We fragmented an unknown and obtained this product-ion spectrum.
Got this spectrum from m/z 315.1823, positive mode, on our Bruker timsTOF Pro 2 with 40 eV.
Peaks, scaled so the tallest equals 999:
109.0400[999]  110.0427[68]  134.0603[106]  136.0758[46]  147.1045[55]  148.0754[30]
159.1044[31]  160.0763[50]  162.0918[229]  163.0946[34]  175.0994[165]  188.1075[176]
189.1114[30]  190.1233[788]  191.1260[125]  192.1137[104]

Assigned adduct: [M+H]+. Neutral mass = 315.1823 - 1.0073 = 314.1750 Da.
There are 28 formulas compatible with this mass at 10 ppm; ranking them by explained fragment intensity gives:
C10H19FN10O +7.3 ppm, 92%
C17H22N4O2 +2.4 ppm, 91%
C12H23ClN8 +5.1 ppm, 86%
Candidate C17H22N4O2 preferred (+2.4 ppm, RDBE 9); candidates such as C10H19FN10O achieve the same coverage only with more heteroatom kinds.
Interpretation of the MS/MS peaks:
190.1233 C12H16NO+, loss of C5H7N3O
188.1075 C12H14NO+, loss of C5H9N3O
175.0994 C9H11N4+, loss of C8H12O2
162.0918 C10H12NO+, loss of C7H11N3O
109.0400 C5H5N2O+, loss of C12H18N2O
The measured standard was N-[1-(3-methoxyphenyl)piperidin-3-yl]-1-methyl-1H-pyrazole-4-carboxamide (C17H22N4O2), SMILES COc1cccc(N2CCCC(NC(=O)c3cnn(C)c3)C2)c1.
